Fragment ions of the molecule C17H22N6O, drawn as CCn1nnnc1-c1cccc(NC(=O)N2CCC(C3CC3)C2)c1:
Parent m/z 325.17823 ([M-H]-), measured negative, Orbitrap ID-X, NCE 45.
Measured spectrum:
intense: 158.03537 | moderate: 41.99809 [CNO-], 131.04831, 143.02449, 254.12929, 267.12451 | faint: 142.04054 [C8H4N3-], 157.02753, 159.05574 [C9H7N2O-], 224.11883
